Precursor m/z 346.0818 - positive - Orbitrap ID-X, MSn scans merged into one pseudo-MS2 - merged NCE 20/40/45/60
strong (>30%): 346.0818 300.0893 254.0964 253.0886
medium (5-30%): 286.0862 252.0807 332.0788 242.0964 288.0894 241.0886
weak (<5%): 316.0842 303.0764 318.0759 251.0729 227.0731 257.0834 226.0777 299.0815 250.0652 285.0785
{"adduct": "[M+H]+", "neutral_mass": "345.0750", "formula": "C19H11N3O4", "fragments": "300.0893 C19H12N2O2+; 254.0964 C19H12N+; 253.0886 C19H11N+; 252.0807 C19H10N+; 251.0729 C19H9N+", "neutral_losses": "NO2 (a nitro radical) to 300.0893", "groups": "nitro; benzene ring; pyridine", "smiles": "O=[N+]([O-])c1ccc2c(c1)nc(-c1ccccc1)c1cc([N+](=O)[O-])ccc12"}
